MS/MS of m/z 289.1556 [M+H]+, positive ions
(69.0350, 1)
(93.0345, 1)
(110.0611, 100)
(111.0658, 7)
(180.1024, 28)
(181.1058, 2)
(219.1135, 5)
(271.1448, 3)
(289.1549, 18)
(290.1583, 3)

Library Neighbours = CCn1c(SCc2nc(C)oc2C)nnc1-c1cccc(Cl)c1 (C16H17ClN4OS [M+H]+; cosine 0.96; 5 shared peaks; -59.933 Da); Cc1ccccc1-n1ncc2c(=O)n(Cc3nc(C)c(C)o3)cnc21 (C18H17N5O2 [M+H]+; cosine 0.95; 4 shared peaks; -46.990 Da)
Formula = C16H20N2O3
Fragments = 219.1135 C12H15N2O2+, 180.1024 C10H14NO2+, 110.0611 C6H8NO+
Name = N-{3-[(4,5-dimethyl-1,3-oxazol-2-yl)methoxy]phenyl}-2-methylpropanamide
Smiles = Cc1nc(COc2cccc(NC(=O)C(C)C)c2)oc1C
Instrument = Bruker timsTOF Pro 2
Collision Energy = 20/40/60 eV combined
Ccs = 165.5
